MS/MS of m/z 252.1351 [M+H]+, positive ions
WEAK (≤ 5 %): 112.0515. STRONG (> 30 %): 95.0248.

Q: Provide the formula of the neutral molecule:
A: C12H17N3O3
Q: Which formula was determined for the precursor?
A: C12H18N3O3+
Q: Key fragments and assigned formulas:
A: 95.0248 C4H3N2O+
Q: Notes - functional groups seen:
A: carboxylic acid; amide; pyrazole
Q: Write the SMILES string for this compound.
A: CCCn1nccc1C(=O)NC1CC(C(=O)O)C1
Q: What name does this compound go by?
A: (1r,3r)-3-(1-propyl-1H-pyrazole-5-amido)cyclobutane-1-carboxylic acid
Q: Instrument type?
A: Bruker timsTOF Pro 2
Q: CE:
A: 40 eV
